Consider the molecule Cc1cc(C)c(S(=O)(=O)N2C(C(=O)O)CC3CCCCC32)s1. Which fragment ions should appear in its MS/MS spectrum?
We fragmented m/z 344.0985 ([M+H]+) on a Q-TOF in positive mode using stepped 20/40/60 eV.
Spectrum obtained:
M/Z       Abund     label
=============================
298.094   100       C14H20NO2S2+
174.989   72        C6H7O2S2+
127.022   34
124.113   33        C8H14N+
111.027   23        C6H7S+
204.069   17        C8H14NO3S+
99.027    17        C5H7S+
81.071    14        C6H9+
344.099   12        C15H22NO4S2+
113.042   9         C6H9S+
77.039    8         C6H5+
79.055    7         C6H7+
135.081   5         C9H11O+
153.091   4         C9H13O2+
107.086   4         C8H11+
78.047    3         C6H6+
67.055    3         C5H7+
95.086    2         C7H11+
Ion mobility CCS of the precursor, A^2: 169.8
